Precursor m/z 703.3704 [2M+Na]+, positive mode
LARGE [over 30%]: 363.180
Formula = C19H24N4O2
Fragments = 363.180 C19H24N4NaO2+
Instrument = Bruker timsTOF Pro 2
Collision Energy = 40 eV
Ccs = 267.8
